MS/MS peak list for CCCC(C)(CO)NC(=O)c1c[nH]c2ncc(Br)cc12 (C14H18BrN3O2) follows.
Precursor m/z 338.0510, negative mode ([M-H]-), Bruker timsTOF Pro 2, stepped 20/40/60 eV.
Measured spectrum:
```
78.9179 : 16
194.9565 : 53
219.9513 : 13
220.9716 : 9
237.9616 : 3
290.0296 : 9
320.0395 : 4
338.0517 : 100
```
